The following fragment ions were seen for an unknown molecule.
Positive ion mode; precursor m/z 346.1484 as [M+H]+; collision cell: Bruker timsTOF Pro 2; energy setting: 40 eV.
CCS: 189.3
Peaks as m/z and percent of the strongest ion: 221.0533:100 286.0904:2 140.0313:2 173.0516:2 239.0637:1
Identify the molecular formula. C17H17F2N5O
Detected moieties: amide; benzene ring; pyrazole; aryl fluoride
Inferred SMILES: c1c(NC(=O)c2nn(-c3c(F)cccc3F)cc2C)cnn1C(C)C
